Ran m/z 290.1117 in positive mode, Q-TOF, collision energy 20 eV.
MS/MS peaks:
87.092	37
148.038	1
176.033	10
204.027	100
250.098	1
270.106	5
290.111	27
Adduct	[M+H]+
Neutral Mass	289.1038
Fragments	270.106 C12H14F2N3O2+, 204.027 C8H5F3NO2+, 176.033 C7H5F3NO+, 87.092 C4H11N2+
Neutral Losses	FH (hydrogen fluoride) to 270.106
Formula	C12H14F3N3O2
Rdbe	6
Smiles	NC1CCN(C(=O)Cn2cccc(C(F)(F)F)c2=O)C1
